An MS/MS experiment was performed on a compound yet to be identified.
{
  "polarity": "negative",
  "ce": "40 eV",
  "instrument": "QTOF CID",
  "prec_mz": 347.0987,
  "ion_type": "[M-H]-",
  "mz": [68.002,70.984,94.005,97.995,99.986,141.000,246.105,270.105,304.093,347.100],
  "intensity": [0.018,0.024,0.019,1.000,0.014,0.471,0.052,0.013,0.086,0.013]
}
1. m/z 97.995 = C3H2N2S-
2. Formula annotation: C16H17FN4O2S
3. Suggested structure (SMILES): NC(=O)c1csc(NC2CCN(C(=O)c3ccccc3F)CC2)n1
